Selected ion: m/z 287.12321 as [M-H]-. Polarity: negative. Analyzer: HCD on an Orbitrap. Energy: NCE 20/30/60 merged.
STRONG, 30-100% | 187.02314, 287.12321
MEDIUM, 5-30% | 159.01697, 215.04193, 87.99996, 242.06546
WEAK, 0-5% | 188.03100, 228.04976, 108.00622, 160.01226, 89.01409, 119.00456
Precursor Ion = C11H14F3N6-
Fragments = 242.06546 C9H7F3N5-, 228.04976 C8H5F3N5-, 215.04193 C7H4F3N5-, 187.02314 C6H2F3N4-
Neutral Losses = C2H7N (dimethylamine or ethylamine) to 242.06546
Formula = C11H15F3N6
Smiles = n1nc2ccc(NCCN(C)CC)nn2c1C(F)(F)F
